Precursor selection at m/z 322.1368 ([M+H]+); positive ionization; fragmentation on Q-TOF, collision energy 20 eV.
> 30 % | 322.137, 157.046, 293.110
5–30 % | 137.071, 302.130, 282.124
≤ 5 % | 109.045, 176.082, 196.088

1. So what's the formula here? C16H17F2N3O2
2. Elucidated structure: O=c1c2c(ncn1Cc1ccccc1OC(F)F)CCNCC2
3. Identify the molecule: 3-{[2-(difluoromethoxy)phenyl]methyl}-3H,4H,5H,6H,7H,8H,9H-pyrimido[4,5-d]azepin-4-one
